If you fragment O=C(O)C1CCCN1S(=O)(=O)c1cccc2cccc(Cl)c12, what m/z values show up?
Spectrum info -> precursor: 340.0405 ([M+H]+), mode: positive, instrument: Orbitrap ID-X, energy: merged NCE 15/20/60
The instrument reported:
{189.021, 999}
{294.035, 962}
{224.977, 517}
{179.026, 470}
{161.015, 213}
{70.065, 209}
{340.041, 208}
{126.046, 153}
{143.049, 58}
{144.057, 28}
{150.022, 26}
